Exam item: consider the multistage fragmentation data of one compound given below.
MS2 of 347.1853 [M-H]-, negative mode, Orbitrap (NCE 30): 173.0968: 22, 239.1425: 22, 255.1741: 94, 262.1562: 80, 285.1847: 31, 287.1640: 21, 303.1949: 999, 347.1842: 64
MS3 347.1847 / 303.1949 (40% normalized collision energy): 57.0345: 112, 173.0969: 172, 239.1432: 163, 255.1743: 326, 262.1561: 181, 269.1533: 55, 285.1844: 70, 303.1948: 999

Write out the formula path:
C20H27O5-, minus CO2 gives C19H27O3-
FORMULA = C20H28O5
CLASS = Prenol lipids / Terpene lactones
SMILES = C=C1CCC2C(C)(CO)C(O)CCC2(C)C1CC(=O)C1=CCOC1=O
